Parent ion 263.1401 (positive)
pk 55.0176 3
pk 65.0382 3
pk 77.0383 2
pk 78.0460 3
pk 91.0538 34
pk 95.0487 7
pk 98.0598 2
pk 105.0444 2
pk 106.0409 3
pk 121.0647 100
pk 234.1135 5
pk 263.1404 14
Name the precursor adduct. [M+H]+. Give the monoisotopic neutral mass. 262.1317. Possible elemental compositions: C13H23ClO3 (-2.9 ppm), C14H18N2O3 (+4.1 ppm), C12H20F2N2S (+4.9 ppm); 6 CHNOPSFCl formulas within 5 ppm. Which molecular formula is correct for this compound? C14H18N2O3. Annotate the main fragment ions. 234.1135 C13H16NO3+, 121.0647 C8H9O+, 65.0382 C5H5+, 55.0176 C3H3O+. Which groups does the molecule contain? amide; lactam; methoxy; benzene ring. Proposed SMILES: COc1cccc(CNC(=O)C2CCC(=O)NC2)c1. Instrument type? Orbitrap ID-X. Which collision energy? merged NCE 20/30/60.
